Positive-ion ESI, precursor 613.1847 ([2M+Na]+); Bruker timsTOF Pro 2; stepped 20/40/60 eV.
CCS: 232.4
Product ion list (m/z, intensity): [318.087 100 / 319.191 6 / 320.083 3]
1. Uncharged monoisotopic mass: 295.0975
2. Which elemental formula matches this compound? C15H18ClNO3
